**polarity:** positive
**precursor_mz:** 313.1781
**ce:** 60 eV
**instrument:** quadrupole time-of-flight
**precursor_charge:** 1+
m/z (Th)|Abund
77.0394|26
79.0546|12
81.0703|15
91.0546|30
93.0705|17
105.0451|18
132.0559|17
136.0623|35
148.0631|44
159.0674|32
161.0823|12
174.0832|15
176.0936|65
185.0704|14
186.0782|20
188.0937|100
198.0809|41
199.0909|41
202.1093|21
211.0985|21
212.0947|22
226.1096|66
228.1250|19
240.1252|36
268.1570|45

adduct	[M+H]+
formula	C16H20N6O
smiles	C(N)(=O)C1C2CCCC2CN1c1ncnc2c1ncn2C1CC1
